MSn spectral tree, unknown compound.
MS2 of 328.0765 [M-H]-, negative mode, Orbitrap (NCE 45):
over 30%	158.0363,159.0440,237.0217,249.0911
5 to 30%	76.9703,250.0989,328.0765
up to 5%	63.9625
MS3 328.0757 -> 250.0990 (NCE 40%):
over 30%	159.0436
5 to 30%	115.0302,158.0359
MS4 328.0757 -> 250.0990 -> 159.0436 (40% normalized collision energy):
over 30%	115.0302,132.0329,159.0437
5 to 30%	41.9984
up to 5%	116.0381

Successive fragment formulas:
C16H14N3O3S- -(CH2O2S)-> C15H12N3O- -(C7H7)-> C8H5N3O-
FORMULA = C16H15N3O3S
SMILES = CS(=O)(=O)Nc1ccc2ncn(Cc3ccccc3)c(=O)c2c1
